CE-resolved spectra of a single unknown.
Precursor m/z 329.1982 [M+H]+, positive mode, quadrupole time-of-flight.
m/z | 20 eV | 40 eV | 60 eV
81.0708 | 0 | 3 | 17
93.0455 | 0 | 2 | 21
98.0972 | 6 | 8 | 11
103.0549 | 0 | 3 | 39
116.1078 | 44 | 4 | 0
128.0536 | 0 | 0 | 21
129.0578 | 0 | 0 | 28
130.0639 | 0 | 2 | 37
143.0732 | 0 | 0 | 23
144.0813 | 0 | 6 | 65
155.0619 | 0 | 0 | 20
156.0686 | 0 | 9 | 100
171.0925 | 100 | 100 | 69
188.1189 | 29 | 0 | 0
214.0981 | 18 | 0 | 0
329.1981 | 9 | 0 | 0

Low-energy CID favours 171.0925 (C11H11N2+), whereas high-energy CID favours 156.0686 (C10H8N2+).
Question: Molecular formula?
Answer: C18H24N4O2
Question: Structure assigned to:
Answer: 3-(2-hydroxycyclohexyl)-1-{1-[2-(1H-pyrazol-1-yl)phenyl]ethyl}urea
Question: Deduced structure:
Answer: c1ccc(C(C)NC(=O)NC2CCCCC2O)c(-n2cccn2)c1
